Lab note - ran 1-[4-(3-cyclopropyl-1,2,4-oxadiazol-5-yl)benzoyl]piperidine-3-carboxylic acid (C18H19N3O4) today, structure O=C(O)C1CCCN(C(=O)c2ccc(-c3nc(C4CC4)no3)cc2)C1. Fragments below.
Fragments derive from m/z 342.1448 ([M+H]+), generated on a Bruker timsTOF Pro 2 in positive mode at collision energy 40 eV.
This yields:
| peak_mz | relative abundance | Ion |
| :--- | :--- | :--- |
| 103.018 | 4 | C7H3O+ |
| 104.026 | 35 |  |
| 132.021 | 32 |  |
| 140.050 | 3 | C10H6N+ |
| 157.076 | 3 | C10H9N2+ |
| 185.071 | 3 | C11H9N2O+ |
| 213.066 | 100 | C12H9N2O2+ |
Collision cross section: 186.2
